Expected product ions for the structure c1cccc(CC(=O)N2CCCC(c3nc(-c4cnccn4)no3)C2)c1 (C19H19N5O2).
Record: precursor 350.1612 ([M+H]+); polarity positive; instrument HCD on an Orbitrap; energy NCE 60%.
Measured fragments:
w (0-5%) | 54.0340	65.0387	69.0336	70.0652	121.0510	132.0558	175.0980	189.0771
m (5-30%) | 44.0497	55.0544	56.0496	67.0544	82.0652	84.0809	97.0398	146.0714	147.0666	175.0616	203.0928
s (30-100%) | 91.0543
